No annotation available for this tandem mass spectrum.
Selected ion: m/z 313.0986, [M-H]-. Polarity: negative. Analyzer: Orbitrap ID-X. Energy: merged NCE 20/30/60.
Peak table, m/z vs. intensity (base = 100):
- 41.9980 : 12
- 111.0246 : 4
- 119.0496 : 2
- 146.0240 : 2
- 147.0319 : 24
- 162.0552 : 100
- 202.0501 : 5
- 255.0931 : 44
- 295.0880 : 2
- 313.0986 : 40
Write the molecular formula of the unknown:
C17H15FN2O3
Give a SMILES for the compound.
O=C(COc1cccc2c1CCNC2=O)Nc1ccc(F)cc1
